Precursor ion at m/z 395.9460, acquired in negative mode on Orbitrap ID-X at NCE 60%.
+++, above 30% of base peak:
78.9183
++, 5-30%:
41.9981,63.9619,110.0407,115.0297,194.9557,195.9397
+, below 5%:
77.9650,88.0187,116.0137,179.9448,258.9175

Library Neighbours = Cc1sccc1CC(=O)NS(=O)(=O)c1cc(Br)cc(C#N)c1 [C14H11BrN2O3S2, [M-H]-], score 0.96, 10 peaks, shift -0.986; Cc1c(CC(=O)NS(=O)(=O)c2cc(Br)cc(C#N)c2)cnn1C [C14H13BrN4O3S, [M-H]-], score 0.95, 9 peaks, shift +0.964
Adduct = [M-H]-
Formula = C14H9BrFN3O3S
Fragments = 258.9175 C7H4BrN2O2S-; 179.9448 C7H3BrN-; 115.0297 C7H3N2-; 110.0407 C6H5FN-; 78.9183 Br-; 63.9619 O2S-; 41.9981 CNO-
Diagnostic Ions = 78.9183 = bromide; 41.9981 = cyanate
Smiles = N#Cc1cc(Br)cc(S(=O)(=O)NC(=O)Cc2ccc(F)cn2)c1
